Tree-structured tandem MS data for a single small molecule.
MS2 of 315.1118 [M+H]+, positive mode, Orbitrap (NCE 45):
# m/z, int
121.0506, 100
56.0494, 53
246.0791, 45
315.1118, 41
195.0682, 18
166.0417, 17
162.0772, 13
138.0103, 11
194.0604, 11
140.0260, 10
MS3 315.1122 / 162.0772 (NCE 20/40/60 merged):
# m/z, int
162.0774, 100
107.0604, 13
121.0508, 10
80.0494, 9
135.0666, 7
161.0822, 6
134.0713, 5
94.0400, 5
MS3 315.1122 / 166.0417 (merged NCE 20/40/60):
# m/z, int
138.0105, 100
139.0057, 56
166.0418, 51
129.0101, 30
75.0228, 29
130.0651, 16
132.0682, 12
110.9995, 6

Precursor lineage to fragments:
C15H16ClN6+, minus C8H8ClN gives C7H8N5+
C15H16ClN6+, minus C6H7N5 gives C9H9ClN+
From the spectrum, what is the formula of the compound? C15H15ClN6. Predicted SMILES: Clc1ccc(N2CCN(c3ccc4nncn4n3)CC2)cc1.
